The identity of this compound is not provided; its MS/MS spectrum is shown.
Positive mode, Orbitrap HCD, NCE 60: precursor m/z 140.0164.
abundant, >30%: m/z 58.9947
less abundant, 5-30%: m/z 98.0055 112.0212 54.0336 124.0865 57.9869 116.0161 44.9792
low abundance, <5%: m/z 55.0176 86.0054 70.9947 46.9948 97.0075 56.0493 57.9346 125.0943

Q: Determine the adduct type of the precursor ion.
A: [M+H-H2O]+
Q: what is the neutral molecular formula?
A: C6H7NO2S
Q: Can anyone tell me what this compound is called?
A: 3-(2-Thiazolyl)propionic acid
Q: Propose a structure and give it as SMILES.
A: O=C(O)CCc1nccs1
